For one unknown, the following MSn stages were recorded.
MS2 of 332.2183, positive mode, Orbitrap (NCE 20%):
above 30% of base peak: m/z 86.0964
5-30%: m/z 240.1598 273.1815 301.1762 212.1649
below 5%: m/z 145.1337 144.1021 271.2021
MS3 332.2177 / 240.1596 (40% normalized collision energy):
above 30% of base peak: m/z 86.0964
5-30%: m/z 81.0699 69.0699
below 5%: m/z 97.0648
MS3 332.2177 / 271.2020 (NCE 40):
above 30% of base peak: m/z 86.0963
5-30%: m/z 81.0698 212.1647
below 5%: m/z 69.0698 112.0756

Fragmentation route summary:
C15H30N3O5+, minus C2H8N2O2 gives C13H22NO3+
C15H30N3O5+, minus CH3NO2 gives C14H27N2O3+
Adduct	[M+H]+
Formula	C15H29N3O5
Class	Organooxygen compounds / Alcohols and polyols
Smiles	N(C)C(=O)C(NC(=O)C(CC(C)C)C(O)C(=O)NO)C(C)(C)C
Name	Marimastat
